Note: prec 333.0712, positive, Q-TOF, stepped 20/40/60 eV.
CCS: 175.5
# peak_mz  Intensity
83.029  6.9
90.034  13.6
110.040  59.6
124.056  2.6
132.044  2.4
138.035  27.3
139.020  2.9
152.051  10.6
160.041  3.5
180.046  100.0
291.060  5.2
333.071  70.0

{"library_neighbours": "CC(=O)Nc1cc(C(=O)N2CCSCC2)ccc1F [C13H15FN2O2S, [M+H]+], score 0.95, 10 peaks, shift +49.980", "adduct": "[M+H-NH3]+", "formula": "C16H16FN3O3S", "precursor_ion": "C16H14FN2O3S+", "rdbe": "10", "name": "2-(3-acetamido-4-fluorobenzamido)-4,5-dimethylthiophene-3-carboxamide", "smiles": "CC(=O)Nc1cc(C(=O)Nc2sc(C)c(C)c2C(N)=O)ccc1F"}
